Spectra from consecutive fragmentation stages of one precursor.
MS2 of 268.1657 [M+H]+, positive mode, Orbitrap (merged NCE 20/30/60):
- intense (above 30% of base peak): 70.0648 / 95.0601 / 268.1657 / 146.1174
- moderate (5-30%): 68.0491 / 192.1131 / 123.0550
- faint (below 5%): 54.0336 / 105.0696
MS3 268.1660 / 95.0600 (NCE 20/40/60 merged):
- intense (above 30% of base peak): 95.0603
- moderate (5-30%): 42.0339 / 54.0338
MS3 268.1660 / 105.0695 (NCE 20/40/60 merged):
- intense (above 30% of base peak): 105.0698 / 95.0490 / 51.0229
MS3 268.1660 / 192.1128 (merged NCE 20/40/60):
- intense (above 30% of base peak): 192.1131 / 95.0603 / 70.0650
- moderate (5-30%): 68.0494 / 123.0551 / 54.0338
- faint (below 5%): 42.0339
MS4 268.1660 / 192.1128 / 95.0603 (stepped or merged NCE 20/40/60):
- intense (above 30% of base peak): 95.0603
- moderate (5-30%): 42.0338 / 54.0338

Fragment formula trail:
C13H22N3O3+, minus C8H15NO3 gives C5H7N2+
C13H22N3O3+, minus C3H8O2 gives C10H14N3O+, minus C5H7NO gives C5H7N2+
Q: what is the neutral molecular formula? C13H21N3O3
Can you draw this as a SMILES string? COCCOC1CCN(C(=O)Cc2cnn(C)c2)C1
